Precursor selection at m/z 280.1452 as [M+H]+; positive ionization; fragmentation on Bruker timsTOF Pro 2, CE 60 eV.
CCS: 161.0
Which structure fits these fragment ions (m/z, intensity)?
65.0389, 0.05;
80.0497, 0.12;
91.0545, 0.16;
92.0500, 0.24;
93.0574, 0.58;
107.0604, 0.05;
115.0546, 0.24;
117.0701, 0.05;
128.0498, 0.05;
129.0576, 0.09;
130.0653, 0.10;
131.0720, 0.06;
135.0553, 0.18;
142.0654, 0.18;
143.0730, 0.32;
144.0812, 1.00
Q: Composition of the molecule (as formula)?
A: C17H17N3O
Q: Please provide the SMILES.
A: Cc1cccc2c(CC(=O)NCc3cccnc3)c[nH]c12
